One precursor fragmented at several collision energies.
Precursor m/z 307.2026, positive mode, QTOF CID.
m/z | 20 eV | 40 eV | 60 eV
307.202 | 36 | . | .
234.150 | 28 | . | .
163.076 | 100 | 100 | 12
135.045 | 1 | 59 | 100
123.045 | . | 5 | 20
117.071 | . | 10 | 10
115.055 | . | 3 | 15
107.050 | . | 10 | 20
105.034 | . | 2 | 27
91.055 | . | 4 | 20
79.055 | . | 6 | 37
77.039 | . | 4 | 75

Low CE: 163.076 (C10H11O2+) most intense. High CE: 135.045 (C8H7O2+) most intense.
Which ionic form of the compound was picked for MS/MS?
[M+H]+
Assign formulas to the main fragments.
234.150 C14H20NO2+, 163.076 C10H11O2+, 135.045 C8H7O2+, 123.045 C7H7O2+, 117.071 C9H9+, 115.055 C9H7+, 107.050 C7H7O+, 105.034 C7H5O+
Suggest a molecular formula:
C17H26N2O3
Q: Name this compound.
2-{[(3,4-dihydro-2H-1,5-benzodioxepin-6-yl)methyl]amino}-N,N,3-trimethylbutanamide
Molecular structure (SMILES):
c1(CNC(C(=O)N(C)C)C(C)C)cccc2c1OCCCO2
